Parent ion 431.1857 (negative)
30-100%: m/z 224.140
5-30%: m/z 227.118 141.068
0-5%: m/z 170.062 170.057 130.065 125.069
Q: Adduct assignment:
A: [M+Cl]-
Q: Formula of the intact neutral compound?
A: C22H28N4O3
Q: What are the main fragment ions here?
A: 227.118 C14H15N2O-, 224.140 C11H18N3O2-, 170.062 C11H8NO-, 141.068 C6H9N2O2-
Q: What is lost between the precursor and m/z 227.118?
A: C8H13ClN2O2
Q: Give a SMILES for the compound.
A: Cc1cn(CC(=O)N(CCNC(=O)C2CCC(=O)N2C)C2CC2)c2ccccc12
Q: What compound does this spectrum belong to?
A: N-cyclopropyl-2-(3-methyl-1H-indol-1-yl)-N-(2-{[(2S)-1-methyl-5-oxopyrrolidin-2-yl]formamido}ethyl)acetamide
Q: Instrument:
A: Bruker timsTOF Pro 2
Q: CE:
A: 40 eV
Q: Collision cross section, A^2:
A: 206.5
